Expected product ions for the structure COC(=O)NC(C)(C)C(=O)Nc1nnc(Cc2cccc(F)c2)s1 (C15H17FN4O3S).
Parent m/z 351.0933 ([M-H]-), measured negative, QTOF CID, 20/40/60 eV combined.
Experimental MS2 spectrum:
productMz = 319.068, ab = 100 / productMz = 109.041, ab = 31 / productMz = 276.061, ab = 18 / productMz = 152.047, ab = 16 / productMz = 351.093, ab = 5 / productMz = 167.057, ab = 3.
CCS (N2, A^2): 190.1
